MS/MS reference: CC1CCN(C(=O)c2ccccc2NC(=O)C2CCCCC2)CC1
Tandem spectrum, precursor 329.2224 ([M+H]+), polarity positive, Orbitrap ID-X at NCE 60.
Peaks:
m/z (Th): 100.1117, 83.0851, 230.1178, 120.0440, 55.0539, 148.0390
height: 100, 67, 52, 37, 20, 3
